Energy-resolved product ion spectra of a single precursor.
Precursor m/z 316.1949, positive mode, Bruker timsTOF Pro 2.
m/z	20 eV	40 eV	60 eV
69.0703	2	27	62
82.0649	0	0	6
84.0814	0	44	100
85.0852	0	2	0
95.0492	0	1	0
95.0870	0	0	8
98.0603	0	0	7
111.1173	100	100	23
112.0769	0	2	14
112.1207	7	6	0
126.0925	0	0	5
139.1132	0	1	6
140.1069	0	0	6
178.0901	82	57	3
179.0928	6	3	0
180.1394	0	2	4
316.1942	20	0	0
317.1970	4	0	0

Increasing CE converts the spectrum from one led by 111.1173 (C8H15+) to one led by 84.0814 (C5H10N+).
ADDUCT	[M+H]+
FRAGMENTS	178.0901 C7H16NO2S+, 112.0769 C6H10NO+, 111.1173 C8H15+, 84.0814 C5H10N+, 69.0703 C5H9+
FORMULA	C16H29NO3S
SMILES	CCS(=O)(=O)C1CCN(C(=O)C2(C)CCCCCC2)CC1
NAME	4-(ethanesulfonyl)-1-(1-methylcycloheptanecarbonyl)piperidine
